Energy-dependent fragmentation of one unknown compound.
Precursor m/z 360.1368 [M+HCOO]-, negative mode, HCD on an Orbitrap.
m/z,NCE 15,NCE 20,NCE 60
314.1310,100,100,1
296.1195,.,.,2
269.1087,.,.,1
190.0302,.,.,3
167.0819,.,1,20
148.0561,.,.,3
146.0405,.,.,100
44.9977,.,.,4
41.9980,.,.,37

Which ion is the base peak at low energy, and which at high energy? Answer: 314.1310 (C17H17FN3O2-) and 146.0405 (C9H5FN-), respectively.
Composition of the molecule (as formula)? C17H18FN3O2
SMILES: NC(=O)C1(NC(=O)c2cnc3ccc(F)cc3c2)CCCCC1
